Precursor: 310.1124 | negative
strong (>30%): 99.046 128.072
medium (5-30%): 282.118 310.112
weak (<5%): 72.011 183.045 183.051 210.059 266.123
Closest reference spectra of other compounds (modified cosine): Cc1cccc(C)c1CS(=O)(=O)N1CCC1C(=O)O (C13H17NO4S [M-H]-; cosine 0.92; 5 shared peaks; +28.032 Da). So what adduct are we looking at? [M-H]-. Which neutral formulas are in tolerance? C8H21N7O2S2 (-0.4 ppm), C15H21NO4S (+1.8 ppm), C8H18F5N5S (-2.0 ppm), C11H20F2N3O3P (-4.4 ppm), C9H22N5O3PS (+5.1 ppm); 35 CHNOPSFCl formulas within 10 ppm. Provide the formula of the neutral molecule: C15H21NO4S. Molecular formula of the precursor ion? C15H20NO4S-. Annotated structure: CCc1ccc(CS(=O)(=O)N2CC(C)(C)C2C(=O)O)cc1. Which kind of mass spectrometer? Bruker timsTOF Pro 2. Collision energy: stepped 20/40/60 eV. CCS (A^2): 174.2.
